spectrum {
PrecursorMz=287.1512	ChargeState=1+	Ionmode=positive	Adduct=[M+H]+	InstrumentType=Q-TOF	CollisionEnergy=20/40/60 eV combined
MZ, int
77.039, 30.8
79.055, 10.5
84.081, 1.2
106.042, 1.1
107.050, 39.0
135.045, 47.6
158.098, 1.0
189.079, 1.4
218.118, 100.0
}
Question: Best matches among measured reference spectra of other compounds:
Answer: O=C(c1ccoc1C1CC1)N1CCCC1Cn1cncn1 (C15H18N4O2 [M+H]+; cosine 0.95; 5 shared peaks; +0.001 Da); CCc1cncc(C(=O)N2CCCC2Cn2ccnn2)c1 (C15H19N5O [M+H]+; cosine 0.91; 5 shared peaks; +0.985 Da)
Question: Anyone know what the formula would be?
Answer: C15H18N4O2
Question: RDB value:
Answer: 9
Question: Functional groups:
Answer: amide, pyrrolidine, furan
Question: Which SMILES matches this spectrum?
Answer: O=C(c1ccoc1C1CC1)N1CCCC1Cn1ccnn1
